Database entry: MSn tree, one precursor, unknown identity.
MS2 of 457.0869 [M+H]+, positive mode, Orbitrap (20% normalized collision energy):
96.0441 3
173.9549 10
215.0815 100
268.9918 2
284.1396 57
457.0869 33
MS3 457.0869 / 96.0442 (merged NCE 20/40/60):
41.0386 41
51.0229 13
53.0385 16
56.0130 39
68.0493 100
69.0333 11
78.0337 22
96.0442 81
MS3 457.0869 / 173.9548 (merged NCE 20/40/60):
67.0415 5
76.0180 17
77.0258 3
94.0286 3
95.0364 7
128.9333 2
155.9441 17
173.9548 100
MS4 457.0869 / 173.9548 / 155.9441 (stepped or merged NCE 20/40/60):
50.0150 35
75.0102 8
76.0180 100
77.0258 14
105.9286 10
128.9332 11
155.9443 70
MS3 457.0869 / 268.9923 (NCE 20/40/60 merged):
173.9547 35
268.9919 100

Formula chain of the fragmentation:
C21H22BrN4O3+, minus C16H16BrN3O2 gives C5H6NO+
C21H22BrN4O3+, minus C16H17N3O2 gives C5H5BrNO+, minus H2O gives C5H3BrN+
C21H22BrN4O3+, minus C11H12N2O gives C10H10BrN2O2+
1. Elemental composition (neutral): C21H21BrN4O3
2. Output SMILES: COc1cccc(-c2cc(C(=O)N3CCC(Oc4ncccc4Br)C3)n(C)n2)c1
